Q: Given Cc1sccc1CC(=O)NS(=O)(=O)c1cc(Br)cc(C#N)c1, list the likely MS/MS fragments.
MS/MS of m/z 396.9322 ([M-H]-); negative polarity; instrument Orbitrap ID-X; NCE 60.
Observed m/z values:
(41.9981,14) CNO-
(63.9620,4) O2S-
(78.9185,100) Br-
(115.0300,5)
(116.0140,3)
(179.9457,5) C7H3BrN-
(194.9565,8)
(195.9405,26)
